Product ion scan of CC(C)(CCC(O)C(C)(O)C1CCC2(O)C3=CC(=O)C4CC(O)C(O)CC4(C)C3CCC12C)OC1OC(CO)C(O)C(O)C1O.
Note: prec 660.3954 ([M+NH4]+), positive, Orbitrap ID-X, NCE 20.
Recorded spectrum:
463.3053,94(C27H43O6+) 445.2951,513(C27H41O5+) 427.2850,999(C27H39O4+)
409.2740,104(C27H37O3+) 329.2117,73(C21H29O3+) 303.1961,319(C19H27O3+)
301.1804,98(C19H25O3+) 143.1069,153(C8H15O2+)
